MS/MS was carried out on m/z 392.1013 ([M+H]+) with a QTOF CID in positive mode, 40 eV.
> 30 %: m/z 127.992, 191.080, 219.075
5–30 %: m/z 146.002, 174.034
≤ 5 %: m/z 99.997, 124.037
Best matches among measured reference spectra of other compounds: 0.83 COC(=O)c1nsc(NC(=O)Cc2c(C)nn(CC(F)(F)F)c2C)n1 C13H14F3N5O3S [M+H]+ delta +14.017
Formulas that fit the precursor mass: C14H19F2N5O2S2 (-2.0 ppm), C10H16F3N5O8 (-2.7 ppm), C14H16F3N5O3S (+3.7 ppm), C11H20F3N5O3S2 (-5.0 ppm); 159 CHNOPSFCl formulas within 10 ppm
Identify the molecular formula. C14H16F3N5O3S
Annotate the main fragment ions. 219.075 C9H10F3N2O+, 191.080 C8H10F3N2+, 127.992 C3H2N3OS+
Molecular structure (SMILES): CCOC(=O)c1nnc(NC(=O)Cc2c(C)nn(CC(F)(F)F)c2C)s1
Record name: ethyl 5-{2-[3,5-dimethyl-1-(2,2,2-trifluoroethyl)-1H-pyrazol-4-yl]acetamido}-1,3,4-thiadiazole-2-carboxylate
